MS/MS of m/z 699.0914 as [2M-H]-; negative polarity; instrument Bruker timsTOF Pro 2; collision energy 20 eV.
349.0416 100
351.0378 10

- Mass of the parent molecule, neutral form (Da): 350.0492
- What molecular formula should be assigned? C16H15ClN2O3S
- RDB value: 10
